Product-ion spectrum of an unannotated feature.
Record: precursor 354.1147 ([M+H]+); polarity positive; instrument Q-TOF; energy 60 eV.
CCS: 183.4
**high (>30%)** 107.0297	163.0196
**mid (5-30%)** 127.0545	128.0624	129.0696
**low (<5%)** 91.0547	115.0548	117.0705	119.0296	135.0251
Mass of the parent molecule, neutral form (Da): 353.1063. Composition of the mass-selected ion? C20H17FNO4+. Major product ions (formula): 163.0196 C9H4FO2+, 128.0624 C10H8+, 107.0297 C7H4F+. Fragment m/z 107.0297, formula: C7H4F+. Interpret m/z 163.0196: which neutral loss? C11H13NO2. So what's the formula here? C20H16FNO4. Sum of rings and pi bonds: 13. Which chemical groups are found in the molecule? carboxylic acid, amide, benzene ring, pyrrolidine, furan, aryl fluoride. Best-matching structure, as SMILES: O=C(O)C1CN(C(=O)c2cc3cccc(F)c3o2)CC1c1ccccc1.
